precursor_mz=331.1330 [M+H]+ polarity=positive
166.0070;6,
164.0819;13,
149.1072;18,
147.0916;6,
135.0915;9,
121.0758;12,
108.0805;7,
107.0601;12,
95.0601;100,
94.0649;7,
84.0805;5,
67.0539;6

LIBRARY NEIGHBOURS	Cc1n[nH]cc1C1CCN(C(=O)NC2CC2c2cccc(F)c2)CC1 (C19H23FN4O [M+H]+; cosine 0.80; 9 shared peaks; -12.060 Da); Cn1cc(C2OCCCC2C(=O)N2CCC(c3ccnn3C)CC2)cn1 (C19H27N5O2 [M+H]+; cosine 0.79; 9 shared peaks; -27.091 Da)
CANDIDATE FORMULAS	C15H18N6OS (-1.7 ppm), C10H21F2N4O4P (-3.4 ppm), C13H24ClFO6 (+3.6 ppm), C17H27ClS2 (+4.4 ppm); 30 CHNOPSFCl formulas within 5 ppm
FORMULA	C15H18N6OS
FRAGMENTS	164.0819 C8H10N3O+; 149.1072 C9H13N2+; 121.0758 C7H9N2+; 107.0601 C6H7N2+; 95.0601 C5H7N2+
SMILES	Cc1nsc(NC(=O)N2CCC(c3cnn(C)c3)CC2)c1C#N
INSTRUMENT	Orbitrap ID-X
COLLISION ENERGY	60% (normalized)
